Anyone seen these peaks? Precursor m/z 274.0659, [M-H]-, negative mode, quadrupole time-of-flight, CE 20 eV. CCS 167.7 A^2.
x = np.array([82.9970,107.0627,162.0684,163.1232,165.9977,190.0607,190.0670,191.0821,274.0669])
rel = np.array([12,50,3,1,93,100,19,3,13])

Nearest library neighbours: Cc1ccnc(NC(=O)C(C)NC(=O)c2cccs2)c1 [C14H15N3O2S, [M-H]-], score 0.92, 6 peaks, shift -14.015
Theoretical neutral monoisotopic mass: 275.0728
Give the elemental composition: C13H13N3O2S
Calc. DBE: 9
Structural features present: amide, pyridine, thiophene
Putative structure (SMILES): Cc1ccnc(NC(=O)CNC(=O)c2cccs2)c1
